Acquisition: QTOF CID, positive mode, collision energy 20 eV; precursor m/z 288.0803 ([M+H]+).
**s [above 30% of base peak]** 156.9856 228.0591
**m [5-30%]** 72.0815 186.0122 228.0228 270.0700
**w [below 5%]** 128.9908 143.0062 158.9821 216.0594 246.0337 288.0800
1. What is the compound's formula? C13H15ClFNO3
2. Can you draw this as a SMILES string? CC(C)N(CCC(=O)O)C(=O)c1ccc(Cl)c(F)c1
